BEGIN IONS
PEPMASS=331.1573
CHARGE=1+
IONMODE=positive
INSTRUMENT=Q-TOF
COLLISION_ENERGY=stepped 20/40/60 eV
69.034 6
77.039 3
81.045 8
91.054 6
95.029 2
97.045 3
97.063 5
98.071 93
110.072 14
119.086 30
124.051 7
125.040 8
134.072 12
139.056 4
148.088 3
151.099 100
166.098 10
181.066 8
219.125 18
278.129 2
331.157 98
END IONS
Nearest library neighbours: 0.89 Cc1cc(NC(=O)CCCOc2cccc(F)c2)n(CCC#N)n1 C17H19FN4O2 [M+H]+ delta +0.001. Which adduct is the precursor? [M+H]+. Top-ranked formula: C17H19FN4O2. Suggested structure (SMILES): Cc1cc(NC(=O)CCCOc2ccccc2F)n(CCC#N)n1.
